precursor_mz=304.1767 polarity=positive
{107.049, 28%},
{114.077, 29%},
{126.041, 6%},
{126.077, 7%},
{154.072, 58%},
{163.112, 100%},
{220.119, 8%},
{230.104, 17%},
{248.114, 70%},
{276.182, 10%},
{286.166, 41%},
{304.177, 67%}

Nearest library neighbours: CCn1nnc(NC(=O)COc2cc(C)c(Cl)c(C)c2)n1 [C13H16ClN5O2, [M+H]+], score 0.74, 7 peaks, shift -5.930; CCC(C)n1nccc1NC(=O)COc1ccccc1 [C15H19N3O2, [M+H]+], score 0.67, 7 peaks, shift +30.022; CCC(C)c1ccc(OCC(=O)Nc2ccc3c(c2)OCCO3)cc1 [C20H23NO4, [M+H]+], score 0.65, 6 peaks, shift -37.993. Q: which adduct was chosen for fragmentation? [M+H]+. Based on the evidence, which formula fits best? C15H21N5O2. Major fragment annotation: 286.166 C15H20N5O+, 248.114 C11H14N5O2+, 163.112 C11H15O+, 154.072 C5H8N5O+, 114.077 C3H8N5+. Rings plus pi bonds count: 8. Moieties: amide; benzene ring. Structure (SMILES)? CCC(C)c1ccc(OCC(=O)Nc2nnn(CC)n2)cc1. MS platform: Orbitrap ID-X. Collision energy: NCE 20%.
